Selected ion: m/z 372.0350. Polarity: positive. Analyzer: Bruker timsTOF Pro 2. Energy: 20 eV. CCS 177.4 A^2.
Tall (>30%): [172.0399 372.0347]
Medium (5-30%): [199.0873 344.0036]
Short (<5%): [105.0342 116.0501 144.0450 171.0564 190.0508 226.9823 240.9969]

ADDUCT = [M+H]+
FORMULA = C17H14BrN3O2
FRAGMENTS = 344.0036 C15H11BrN3O2+, 199.0873 C12H11N2O+, 172.0399 C10H6NO2+
GROUPS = amide; benzene ring; pyridine; aryl bromide
SMILES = CCN(C(=O)c1coc(-c2ccccc2)n1)c1ccc(Br)cn1
NAME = N-(5-bromopyridin-2-yl)-N-ethyl-2-phenyl-1,3-oxazole-4-carboxamide
